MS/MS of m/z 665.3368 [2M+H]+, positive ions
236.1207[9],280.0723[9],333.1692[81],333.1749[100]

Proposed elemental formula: C20H20N4O
Major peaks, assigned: 333.1692 C20H21N4O+
Structure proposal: n1c(-c2ccncc2)cc(C(=O)N2CC(N(C)C)C2)c2ccccc12
Instrument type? Bruker timsTOF Pro 2
CE: 40 eV
Collision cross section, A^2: 271.6
